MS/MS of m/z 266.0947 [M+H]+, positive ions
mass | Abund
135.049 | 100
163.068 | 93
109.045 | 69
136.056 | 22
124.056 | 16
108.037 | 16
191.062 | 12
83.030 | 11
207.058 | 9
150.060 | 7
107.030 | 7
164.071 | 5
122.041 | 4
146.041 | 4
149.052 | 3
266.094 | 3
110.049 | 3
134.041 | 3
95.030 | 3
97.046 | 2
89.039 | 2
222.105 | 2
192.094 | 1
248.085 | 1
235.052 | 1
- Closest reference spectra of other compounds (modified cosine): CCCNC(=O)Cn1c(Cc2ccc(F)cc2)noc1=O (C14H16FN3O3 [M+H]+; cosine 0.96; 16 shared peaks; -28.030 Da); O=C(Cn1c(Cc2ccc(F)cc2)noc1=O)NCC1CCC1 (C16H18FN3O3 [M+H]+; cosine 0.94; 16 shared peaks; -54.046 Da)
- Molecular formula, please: C12H12FN3O3
- Parent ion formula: C12H13FN3O3+
- Going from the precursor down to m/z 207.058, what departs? C2H5NO
- Annotated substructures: amide; benzene ring; aryl fluoride
- Structure, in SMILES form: CNC(=O)Cn1c(Cc2ccc(F)cc2)noc1=O
- MS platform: Bruker timsTOF Pro 2
- Which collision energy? stepped 20/40/60 eV
